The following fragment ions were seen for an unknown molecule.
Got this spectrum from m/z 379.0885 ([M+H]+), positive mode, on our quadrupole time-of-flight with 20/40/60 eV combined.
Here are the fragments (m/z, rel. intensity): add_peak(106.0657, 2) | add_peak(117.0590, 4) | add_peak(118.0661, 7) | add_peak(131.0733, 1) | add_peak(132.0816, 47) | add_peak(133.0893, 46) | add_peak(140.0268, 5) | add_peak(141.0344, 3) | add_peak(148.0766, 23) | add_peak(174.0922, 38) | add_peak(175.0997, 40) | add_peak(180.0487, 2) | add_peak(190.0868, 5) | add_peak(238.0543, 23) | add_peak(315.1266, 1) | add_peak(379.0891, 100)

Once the [M+H]+ adduct is accounted for, M = 379.0885 - 1.0073 = 378.0812 Da.
My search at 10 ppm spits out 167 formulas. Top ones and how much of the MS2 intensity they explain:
C10H19N8O2PS2 +0.6 ppm, 100%
C13H16F2N4O5S +0.7 ppm, 100%
C18H19ClN2O3S +1.9 ppm, 100%
C16H18N4O3S2 -2.1 ppm, 100%
The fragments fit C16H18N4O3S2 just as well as C18H19ClN2O3S, but the true formula is C18H19ClN2O3S (+1.9 ppm, RDBE 10).
Interpreting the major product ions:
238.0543 C11H12NO3S+, loss of C7H8ClN
174.0922 C11H12NO+, loss of C7H8ClNO2S
148.0766 C9H10NO+, loss of C9H10ClNO2S
140.0268 C7H7ClN+, loss of C11H13NO3S
133.0893 C9H11N+, loss of C9H9ClNO3S
132.0816 C9H10N+, loss of C9H10ClNO3S
118.0661 C8H8N+, loss of C10H12ClNO3S
Substructure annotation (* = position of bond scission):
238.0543 *S(=O)(=O)c1ccc2c(c1)CCCN2C(C)=O
174.0922 *c1ccc2c(c1)CCCN2C(C)=O
140.0268 *Nc1cc(Cl)ccc1C
133.0893 *c1ccc2c(c1)CCCN2*
Structure: CC(=O)N1CCCc2cc(S(=O)(=O)Nc3cc(Cl)ccc3C)ccc21 (C18H19ClN2O3S).
